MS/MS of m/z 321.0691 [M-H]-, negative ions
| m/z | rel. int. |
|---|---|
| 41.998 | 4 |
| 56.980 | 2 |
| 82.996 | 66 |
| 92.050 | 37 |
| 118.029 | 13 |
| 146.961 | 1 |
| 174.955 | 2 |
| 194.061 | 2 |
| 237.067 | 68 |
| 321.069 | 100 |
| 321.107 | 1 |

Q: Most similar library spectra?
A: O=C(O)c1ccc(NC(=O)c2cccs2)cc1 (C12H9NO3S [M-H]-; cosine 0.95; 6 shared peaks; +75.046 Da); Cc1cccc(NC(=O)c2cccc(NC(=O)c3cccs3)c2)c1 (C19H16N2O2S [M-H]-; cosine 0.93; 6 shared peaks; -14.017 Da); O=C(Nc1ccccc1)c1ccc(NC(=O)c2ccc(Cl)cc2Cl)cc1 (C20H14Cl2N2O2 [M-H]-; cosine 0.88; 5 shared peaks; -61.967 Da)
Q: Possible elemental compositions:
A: C12H17Cl2FN4O (+0.1 ppm), C8H12F2N8O2S (-2.6 ppm), C10H21ClF2N2OS2 (+3.7 ppm), C18H14N2O2S (-3.8 ppm); 43 CHNOPSFCl formulas within 5 ppm
Q: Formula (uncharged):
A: C18H14N2O2S
Q: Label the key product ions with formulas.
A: 237.067 C14H9N2O2-, 118.029 C7H4NO-, 92.050 C6H6N-, 82.996 C4H3S-, 41.998 CNO-
Q: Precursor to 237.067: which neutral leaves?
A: C4H4S
Q: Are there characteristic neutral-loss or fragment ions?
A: 41.998 = cyanate
Q: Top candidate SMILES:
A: O=C(Nc1ccccc1)c1ccc(NC(=O)c2cccs2)cc1
Q: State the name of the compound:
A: N-[4-(phenylcarbamoyl)phenyl]thiophene-2-carboxamide
Q: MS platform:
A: Orbitrap ID-X
Q: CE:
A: stepped or merged NCE 20/45/60
